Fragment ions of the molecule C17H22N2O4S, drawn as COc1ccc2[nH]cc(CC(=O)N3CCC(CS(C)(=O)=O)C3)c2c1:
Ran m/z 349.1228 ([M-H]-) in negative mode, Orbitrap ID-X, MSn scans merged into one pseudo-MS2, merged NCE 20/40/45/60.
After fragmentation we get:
-----
#1 63.9622|8 = O2S-
#2 78.9857|17 = CH3O2S-
#3 90.0349|2 = C6H4N-
#4 116.0506|3 = C8H6N-
#5 118.0299|4
#6 131.0376|4 = C8H5NO-
#7 144.0454|100 = C9H6NO-
#8 241.0982|4 = C14H13N2O2-
#9 255.1139|8 = C15H15N2O2-
#10 334.0993|11 = C16H18N2O4S-
#11 349.1224|58 = C17H21N2O4S-
-----
